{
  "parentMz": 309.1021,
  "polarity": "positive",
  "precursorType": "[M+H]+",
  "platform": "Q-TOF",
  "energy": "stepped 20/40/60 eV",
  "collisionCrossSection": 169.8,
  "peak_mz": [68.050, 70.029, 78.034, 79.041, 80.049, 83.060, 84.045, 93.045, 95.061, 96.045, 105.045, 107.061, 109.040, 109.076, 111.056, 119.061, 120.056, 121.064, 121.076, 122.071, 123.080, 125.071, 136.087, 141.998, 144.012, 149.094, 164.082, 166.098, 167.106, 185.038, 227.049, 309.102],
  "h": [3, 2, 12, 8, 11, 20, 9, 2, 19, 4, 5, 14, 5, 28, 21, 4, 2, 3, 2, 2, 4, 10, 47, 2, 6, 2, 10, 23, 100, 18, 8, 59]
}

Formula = C13H16N4O3S
Smiles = Cn1cc(C2CN(S(=O)(=O)c3cccnc3)CCO2)cn1
Name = 2-(1-methyl-1H-pyrazol-4-yl)-4-(pyridine-3-sulfonyl)morpholine
